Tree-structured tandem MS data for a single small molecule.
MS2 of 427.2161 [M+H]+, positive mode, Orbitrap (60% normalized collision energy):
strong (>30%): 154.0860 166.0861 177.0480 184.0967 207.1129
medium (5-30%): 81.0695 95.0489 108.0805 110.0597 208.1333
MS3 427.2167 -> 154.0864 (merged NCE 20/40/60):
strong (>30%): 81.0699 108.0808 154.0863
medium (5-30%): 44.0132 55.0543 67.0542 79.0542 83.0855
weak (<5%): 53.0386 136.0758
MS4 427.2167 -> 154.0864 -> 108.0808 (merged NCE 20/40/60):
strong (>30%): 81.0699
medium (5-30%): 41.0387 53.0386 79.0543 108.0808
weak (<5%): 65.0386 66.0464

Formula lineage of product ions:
C23H31N4O2S+ -(C15H19N3S)-> C8H12NO2+ -(CH2O2)-> C7H10N+
{"formula": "C23H30N4O2S", "smiles": "O=C1C2CCCCC2C(=O)N1CCCCN1CCN(c2nsc3ccccc23)CC1", "name": "Perospirone"}
